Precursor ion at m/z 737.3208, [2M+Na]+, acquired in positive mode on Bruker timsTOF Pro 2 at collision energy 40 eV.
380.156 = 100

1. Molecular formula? C17H22F3N3O2
2. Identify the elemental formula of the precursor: C34H44F6N6NaO4+
